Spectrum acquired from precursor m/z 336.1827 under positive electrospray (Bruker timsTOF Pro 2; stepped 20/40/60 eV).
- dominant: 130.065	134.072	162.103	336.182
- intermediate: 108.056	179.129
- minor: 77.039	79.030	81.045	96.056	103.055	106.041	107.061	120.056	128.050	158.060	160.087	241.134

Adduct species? [M+H]+
Proposed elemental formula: C19H21N5O
Q: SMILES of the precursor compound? C1C(NC(=O)Cc2c[nH]c3ccccc23)CCCN1c1ncccn1
